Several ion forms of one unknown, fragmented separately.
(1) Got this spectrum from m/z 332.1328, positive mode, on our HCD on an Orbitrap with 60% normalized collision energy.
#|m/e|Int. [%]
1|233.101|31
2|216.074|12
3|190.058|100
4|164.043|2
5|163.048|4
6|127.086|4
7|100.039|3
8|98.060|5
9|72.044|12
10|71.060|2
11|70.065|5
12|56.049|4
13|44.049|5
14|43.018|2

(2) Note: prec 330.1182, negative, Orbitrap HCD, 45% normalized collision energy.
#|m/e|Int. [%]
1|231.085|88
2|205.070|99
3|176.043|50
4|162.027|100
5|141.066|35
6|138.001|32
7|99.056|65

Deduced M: 331.1255 from 332.1328 as [M+H]+, 331.1255 from 330.1182 as [M-H]-.
1. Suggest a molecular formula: C13H16F3N5O2
2. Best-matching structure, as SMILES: CC(=O)NCC(=O)N1CCN(c2cc(C(F)(F)F)ncn2)CC1
